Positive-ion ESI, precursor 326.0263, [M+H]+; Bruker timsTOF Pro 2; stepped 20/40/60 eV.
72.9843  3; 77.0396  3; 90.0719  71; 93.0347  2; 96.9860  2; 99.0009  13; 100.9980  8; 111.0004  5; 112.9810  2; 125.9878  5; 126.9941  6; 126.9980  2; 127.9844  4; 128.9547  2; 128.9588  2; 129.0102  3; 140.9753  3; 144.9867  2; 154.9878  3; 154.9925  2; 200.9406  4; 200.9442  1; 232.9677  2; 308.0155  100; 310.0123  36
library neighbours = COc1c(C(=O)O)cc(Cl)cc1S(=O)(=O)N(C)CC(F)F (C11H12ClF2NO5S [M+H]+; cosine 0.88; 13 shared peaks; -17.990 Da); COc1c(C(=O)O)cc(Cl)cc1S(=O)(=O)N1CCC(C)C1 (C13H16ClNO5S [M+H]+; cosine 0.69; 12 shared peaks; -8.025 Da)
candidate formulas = C12H11N3O4S2 (-0.2 ppm), C11H13ClFNO5S (+1.0 ppm), C20H7NO2S (-2.2 ppm), C7H11F3NO8P (+4.9 ppm), C8H10F2N5O3PS (-6.1 ppm); 89 CHNOPSFCl formulas within 10 ppm
formula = C11H13ClFNO5S
precursor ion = C11H14ClFNO5S+
fragments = 308.0155 C11H12ClFNO4S+, 200.9406 C7H2ClO3S+, 154.9878 C7H4ClO2+, 129.0102 C6H6ClO+, 126.9941 C6H4ClO+
smiles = COc1c(C(=O)O)cc(Cl)cc1S(=O)(=O)NCCCF
